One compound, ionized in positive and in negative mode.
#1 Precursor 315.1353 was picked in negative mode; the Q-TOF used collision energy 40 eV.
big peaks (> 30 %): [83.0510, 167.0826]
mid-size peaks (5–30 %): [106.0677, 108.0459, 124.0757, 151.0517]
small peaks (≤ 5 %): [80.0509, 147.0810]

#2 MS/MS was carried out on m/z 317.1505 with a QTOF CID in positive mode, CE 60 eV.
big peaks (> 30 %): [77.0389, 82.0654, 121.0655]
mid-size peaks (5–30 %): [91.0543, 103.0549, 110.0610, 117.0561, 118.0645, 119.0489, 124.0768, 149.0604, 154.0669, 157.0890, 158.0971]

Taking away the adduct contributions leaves 316.1426 from 315.1353 as [M-H]-, 316.1432 from 317.1505 as [M+H]+.
FORMULA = C17H20N2O4
FRAGMENTS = from the [M-H]- precursor, 167.0826 C8H11N2O2-, 151.0517 C7H7N2O2-, 124.0757 C7H10NO-, 108.0459 C6H6NO-, 106.0677 C7H8N-
SMILES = Cc1cc(CNC(=O)C(C)c2c(C)noc2C)ccc1C(=O)O
